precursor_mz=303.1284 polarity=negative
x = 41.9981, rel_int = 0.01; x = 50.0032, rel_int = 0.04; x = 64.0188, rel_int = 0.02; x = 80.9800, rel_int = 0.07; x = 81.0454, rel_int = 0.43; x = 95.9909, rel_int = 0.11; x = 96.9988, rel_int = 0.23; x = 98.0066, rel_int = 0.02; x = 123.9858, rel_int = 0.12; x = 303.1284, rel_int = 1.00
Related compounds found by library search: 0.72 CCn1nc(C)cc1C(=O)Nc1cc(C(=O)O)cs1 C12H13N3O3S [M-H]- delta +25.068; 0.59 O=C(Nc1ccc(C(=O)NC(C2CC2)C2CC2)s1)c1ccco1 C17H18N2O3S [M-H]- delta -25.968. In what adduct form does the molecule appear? [M-H]-. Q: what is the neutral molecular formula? C15H20N4OS. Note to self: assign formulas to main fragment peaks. 123.9858 C5H2NOS-, 96.9988 C4H3NS-, 81.0454 C4H5N2-. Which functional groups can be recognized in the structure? urea, piperidine, thiophene, imidazole. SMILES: Cc1nccn1CC1CCN(C(=O)Nc2cccs2)CC1. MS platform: Orbitrap ID-X. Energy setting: merged NCE 20/45/60.
